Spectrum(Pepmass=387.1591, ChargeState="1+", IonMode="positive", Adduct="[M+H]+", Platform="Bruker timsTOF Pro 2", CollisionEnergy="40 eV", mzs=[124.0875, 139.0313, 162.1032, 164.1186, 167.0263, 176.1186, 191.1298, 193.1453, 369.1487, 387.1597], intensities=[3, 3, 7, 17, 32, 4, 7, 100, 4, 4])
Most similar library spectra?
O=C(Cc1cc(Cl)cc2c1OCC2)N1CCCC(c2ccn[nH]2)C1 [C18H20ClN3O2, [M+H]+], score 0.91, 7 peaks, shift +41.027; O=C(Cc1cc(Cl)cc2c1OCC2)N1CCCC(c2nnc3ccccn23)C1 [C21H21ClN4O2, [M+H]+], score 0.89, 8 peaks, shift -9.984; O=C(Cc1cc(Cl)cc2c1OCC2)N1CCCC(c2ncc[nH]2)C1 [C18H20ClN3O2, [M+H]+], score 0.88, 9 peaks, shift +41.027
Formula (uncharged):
C20H23ClN4O2
Formula, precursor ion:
C20H24ClN4O2+
Fragment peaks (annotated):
369.1487 C20H22ClN4O+; 193.1453 C10H17N4+; 191.1298 C10H15N4+; 176.1186 C10H14N3+; 167.0263 C9H8ClO+; 164.1186 C9H14N3+; 162.1032 C9H12N3+
Mass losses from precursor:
H2O (water) to 369.1487
functional_groups:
amide; benzene ring; piperidine; aryl chloride
SMILES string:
O=C(Cc1cc(Cl)cc2c1OCC2)N1CCCC(c2n[nH]c(C3CC3)n2)C1
